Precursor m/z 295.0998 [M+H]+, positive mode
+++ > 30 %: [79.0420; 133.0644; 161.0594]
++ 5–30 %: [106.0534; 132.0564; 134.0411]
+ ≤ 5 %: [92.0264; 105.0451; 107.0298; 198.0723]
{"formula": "C16H11FN4O", "precursor_ion": "C16H12FN4O+", "smiles": "N#Cc1cc(F)ccc1COc1cccc(-n2cncn2)c1", "instrument": "Bruker timsTOF Pro 2", "collision_energy": "40 eV", "ccs": "166.2"}
